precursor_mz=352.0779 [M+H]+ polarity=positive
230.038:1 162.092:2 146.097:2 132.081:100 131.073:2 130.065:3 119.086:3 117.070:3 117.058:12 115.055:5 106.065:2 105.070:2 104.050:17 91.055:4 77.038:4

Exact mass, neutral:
351.0696
Which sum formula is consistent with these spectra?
C17H18ClNO3S
Detected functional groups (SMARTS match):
methoxy, aniline nitrogen, sulfonamide, benzene ring, aryl chloride
Connectivity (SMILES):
COc1ccc(Cl)cc1S(=O)(=O)N1c2ccccc2CCC1C
MS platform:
Bruker timsTOF Pro 2
Energy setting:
60 eV
Collision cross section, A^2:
174.9
